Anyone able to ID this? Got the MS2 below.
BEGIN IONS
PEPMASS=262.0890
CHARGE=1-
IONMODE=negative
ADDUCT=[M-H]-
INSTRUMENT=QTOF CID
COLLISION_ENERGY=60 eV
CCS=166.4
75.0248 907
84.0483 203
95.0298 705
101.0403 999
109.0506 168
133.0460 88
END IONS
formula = C14H14FNO3
smiles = O=C(O)C1(C(=O)NC2CC2c2cccc(F)c2)CC1
